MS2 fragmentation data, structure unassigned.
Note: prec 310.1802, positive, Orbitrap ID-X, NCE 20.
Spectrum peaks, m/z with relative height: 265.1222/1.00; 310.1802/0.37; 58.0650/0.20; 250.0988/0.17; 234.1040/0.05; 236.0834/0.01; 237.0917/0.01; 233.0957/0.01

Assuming [M+H]+, what neutral mass results? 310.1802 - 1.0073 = 309.1729 Da.
Neutral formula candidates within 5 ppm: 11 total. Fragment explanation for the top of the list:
C20H23NO2 +0.1 ppm, 99%
C11H25FN5O2P -0.2 ppm, 99%
C12H25ClFN5O -0.8 ppm, 96%
C10H21F2N7O2 +1.4 ppm, 98%
Tied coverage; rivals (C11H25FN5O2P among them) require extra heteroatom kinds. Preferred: C20H23NO2, +0.1 ppm, RDBE 10.
Fragment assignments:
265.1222 C18H17O2+, loss of dimethylamine or ethylamine (C2H7N)
250.0988 C17H14O2+, loss of C3H10N
234.1040 C17H14O+, loss of C3H10NO
58.0650 C3H8N+, loss of C17H16O2; dimethyliminium
Output: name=Atherosperminine; formula=C20H23NO2; smiles=COc1cc(CCN(C)C)c2ccc3ccccc3c2c1OC
Biosynthetic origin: Alkaloids; Tyrosine alkaloids; Aporphine alkaloids
